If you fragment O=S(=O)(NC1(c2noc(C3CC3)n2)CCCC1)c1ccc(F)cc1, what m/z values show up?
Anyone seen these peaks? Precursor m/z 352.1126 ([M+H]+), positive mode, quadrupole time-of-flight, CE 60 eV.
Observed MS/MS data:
m/z, intensity, Ion
177.103, 5, 
123.036, 5, 
109.077, 37, 
95.030, 100, C6H4F+
92.051, 7, 
82.067, 5, C5H8N+
75.024, 13, 
74.016, 4, 
